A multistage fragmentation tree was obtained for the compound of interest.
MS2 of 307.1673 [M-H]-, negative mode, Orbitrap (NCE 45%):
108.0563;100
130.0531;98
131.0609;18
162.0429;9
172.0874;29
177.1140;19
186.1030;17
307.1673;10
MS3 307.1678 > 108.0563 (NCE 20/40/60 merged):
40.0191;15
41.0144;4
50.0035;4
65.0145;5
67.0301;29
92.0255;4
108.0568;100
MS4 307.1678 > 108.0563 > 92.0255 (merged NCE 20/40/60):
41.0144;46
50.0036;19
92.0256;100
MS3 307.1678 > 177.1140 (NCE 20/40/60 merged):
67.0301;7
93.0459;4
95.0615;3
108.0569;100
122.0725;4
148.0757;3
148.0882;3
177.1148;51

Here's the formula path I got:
C17H19N6- -(C12H13N3)-> C5H6N3- -(CH4)-> C4H2N3-
C17H19N6- -(C8H6N2)-> C9H13N4-
Top-ranked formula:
C17H20N6
Predicted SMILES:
Cc1nccc(N2CCN(Cc3nc4ccccc4[nH]3)CC2)n1
